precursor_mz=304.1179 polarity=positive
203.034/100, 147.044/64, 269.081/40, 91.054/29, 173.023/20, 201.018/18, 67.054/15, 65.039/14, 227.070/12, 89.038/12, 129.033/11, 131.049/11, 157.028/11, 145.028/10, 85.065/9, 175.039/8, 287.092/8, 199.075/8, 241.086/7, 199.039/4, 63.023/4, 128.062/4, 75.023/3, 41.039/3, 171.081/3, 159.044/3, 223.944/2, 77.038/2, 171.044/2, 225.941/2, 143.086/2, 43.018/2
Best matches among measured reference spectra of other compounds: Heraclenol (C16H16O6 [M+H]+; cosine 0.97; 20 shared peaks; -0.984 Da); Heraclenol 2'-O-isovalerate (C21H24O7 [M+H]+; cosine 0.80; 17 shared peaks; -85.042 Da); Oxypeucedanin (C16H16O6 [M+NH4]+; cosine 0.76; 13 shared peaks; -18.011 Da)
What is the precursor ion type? [M+NH4]+
Which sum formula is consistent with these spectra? C16H14O5
Interpreted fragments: 269.081 C16H13O4+; 203.034 C11H7O4+; 201.018 C11H5O4+; 173.023 C10H5O3+; 67.054 C5H7+
Which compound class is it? Coumarins and derivatives / Furanocoumarins
Notes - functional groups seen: benzene ring, furan, epoxide
Enter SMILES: CC1(C)OC1COc1c2occc2cc2ccc(=O)oc12
Which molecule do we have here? Heraclenin
Found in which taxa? Prangos uloptera, Ammi majus, Stauranthus perforatus, Phebalium filifolium, among others
Which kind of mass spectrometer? Orbitrap ID-X, MSn scans merged into one pseudo-MS2
Collision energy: merged NCE 15/20/40/60
